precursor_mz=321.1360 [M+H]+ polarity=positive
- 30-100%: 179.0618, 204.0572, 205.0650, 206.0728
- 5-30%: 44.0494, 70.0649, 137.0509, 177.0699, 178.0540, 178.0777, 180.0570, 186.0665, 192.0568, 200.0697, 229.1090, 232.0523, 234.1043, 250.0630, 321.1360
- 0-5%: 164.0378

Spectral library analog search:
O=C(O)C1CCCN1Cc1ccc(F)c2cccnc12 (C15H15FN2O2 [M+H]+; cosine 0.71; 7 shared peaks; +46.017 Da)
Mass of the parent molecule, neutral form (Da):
320.1285
What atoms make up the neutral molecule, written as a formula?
C15H17FN4O3
Elemental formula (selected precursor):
C15H18FN4O3+
MS2 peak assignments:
250.0630 C11H9FN3O3+, 234.1043 C12H13FN3O+, 206.0728 C10H9FN3O+, 204.0572 C10H7FN3O+, 179.0618 C9H8FN2O+
Chemotaxonomic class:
Naphthyridines
Connectivity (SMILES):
n1(CC)cc(C(=O)O)c(=O)c2cc(F)c(N3CCNCC3)nc21
Which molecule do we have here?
enoxacin
Instrument:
Orbitrap ID-X
Which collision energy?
NCE 60%
